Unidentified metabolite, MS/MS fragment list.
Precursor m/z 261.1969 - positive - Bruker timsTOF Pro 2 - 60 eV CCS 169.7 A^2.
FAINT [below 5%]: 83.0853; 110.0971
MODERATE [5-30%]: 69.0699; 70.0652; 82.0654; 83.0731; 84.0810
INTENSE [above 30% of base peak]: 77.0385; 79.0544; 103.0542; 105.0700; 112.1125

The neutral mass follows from [M+H]+ as 261.1969 - 1.0073 = 260.1896 Da.
Within 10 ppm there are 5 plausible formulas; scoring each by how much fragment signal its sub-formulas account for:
C13H25FN2O2 -1.5 ppm, 45%
C16H24N2O +2.9 ppm, 100%
C14H29O2P -3.4 ppm, 8%
C15H29ClO -4.1 ppm, 8%
C9H21FN8 +8.8 ppm, 55%
Preferred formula C16H24N2O -- +2.9 ppm, RDBE 6, strongest fragment support.
The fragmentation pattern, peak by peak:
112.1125 C7H14N+, loss of C9H11NO
105.0700 C8H9+, loss of C8H16N2O
103.0542 C8H7+, loss of C8H18N2O
84.0810 C5H10N+, loss of C11H15NO; tetrahydropyridinium (piperidine type)
83.0731 C5H9N+, loss of C11H16NO
82.0654 C5H8N+, loss of C11H17NO
79.0544 C6H7+, loss of C10H18N2O
77.0385 C6H5+, loss of C10H20N2O; phenyl
69.0699 C5H9+, loss of C11H16N2O
Fragment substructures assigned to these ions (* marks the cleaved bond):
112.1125 *CN1CCCC(C)C1
105.0700 *Cc1ccc(C)cc1
103.0542 *Cc1ccc(C)cc1
84.0810 *C1CCCN(*)C1
This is N-[(4-methylphenyl)methyl]-2-(3-methylpiperidin-1-yl)acetamide (C16H24N2O): Cc1ccc(CNC(=O)CN2CCCC(C)C2)cc1
